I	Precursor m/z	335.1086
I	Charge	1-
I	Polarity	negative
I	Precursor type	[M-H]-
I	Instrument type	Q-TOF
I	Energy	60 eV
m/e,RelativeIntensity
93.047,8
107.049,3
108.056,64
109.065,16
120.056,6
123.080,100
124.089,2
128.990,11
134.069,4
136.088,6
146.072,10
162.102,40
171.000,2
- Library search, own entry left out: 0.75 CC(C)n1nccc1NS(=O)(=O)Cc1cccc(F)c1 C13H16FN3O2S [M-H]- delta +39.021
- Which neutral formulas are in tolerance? C16H18ClFN4O (+1.7 ppm), C19H16F4O (+6.4 ppm), C16H23ClF2OS (+9.7 ppm); 76 CHNOPSFCl formulas within 10 ppm
- Which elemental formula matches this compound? C16H18ClFN4O
- Exercise: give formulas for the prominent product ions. 162.102 C9H12N3-, 128.990 C6H3ClF-, 108.056 C5H6N3-
- Structure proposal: CC(C)c1nc2n(n1)CC(NC(=O)c1cc(F)cc(Cl)c1)CC2
- Compound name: 3-chloro-5-fluoro-N-[2-(propan-2-yl)-5H,6H,7H,8H-[1,2,4]triazolo[1,5-a]pyridin-6-yl]benzamide
